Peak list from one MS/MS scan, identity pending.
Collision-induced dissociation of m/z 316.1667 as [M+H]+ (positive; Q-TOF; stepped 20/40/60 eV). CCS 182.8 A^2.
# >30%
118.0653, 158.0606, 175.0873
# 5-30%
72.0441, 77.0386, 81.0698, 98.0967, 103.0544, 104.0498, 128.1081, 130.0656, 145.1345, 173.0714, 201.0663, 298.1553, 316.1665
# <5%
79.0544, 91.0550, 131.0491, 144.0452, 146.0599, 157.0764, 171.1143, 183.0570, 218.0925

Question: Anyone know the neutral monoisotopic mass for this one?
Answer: 315.1583
Question: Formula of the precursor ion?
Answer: C17H22N3O3+
Question: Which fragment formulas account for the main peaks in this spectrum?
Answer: 298.1553 C17H20N3O2+, 201.0663 C11H9N2O2+, 175.0873 C10H11N2O+, 158.0606 C10H8NO+, 130.0656 C9H8N+, 118.0653 C8H8N+, 98.0967 C6H12N+, 77.0386 C6H5+
Question: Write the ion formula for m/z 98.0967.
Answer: C6H12N+
Question: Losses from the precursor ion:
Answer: H2O (water) to 298.1553
Question: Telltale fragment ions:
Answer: 77.0386 = phenyl
Question: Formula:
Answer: C17H21N3O3
Question: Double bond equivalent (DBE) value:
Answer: 9
Question: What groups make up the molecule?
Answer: alcohol; urea; benzene ring
Question: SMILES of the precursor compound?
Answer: C(NC(=O)NC1CCC(O)CC1)c1cc(-c2ccccc2)no1
Question: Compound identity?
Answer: 1-(4-hydroxycyclohexyl)-3-[(3-phenyl-1,2-oxazol-5-yl)methyl]urea
